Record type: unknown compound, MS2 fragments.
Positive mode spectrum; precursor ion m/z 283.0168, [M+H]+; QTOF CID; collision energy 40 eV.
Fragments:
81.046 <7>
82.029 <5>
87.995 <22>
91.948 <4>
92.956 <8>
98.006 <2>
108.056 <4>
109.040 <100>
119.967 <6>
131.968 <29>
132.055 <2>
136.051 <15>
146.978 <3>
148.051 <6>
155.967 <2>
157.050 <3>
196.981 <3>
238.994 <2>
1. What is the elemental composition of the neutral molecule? C9H7ClN6OS
2. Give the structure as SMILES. c1(Cn2nnc3c(cnn3C)c2=O)ncc(Cl)s1
